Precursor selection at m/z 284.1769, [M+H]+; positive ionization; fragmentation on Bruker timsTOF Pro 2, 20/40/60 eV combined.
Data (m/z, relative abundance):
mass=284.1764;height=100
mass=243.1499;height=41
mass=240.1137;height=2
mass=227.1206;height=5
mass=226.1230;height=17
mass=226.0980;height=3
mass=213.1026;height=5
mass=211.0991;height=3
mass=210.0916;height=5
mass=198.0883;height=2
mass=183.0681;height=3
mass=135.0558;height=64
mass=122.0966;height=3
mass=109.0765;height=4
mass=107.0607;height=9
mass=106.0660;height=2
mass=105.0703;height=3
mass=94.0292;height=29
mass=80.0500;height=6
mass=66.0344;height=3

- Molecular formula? C17H21N3O
- Predicted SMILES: CCc1ccc(NC(=O)c2cnc(C)nc2C)cc1CC
